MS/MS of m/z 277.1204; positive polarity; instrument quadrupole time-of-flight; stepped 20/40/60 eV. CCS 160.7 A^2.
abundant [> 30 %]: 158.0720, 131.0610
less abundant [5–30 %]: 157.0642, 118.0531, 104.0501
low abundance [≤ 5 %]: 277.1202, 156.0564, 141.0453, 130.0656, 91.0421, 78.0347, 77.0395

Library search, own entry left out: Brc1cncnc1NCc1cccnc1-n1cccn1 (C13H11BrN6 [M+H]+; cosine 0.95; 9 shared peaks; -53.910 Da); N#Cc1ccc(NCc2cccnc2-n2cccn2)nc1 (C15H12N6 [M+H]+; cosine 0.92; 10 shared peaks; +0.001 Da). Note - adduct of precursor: [M+H]+. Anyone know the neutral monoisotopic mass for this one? 276.1123. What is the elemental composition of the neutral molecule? C15H12N6. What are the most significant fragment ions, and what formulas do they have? 158.0720 C9H8N3+, 157.0642 C9H7N3+, 156.0564 C9H6N3+, 78.0347 C5H4N+, 77.0395 C6H5+. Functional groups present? nitrile, pyridine, pyrazole. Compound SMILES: C(Nc1ncccc1C#N)c1cccnc1-n1cccn1.
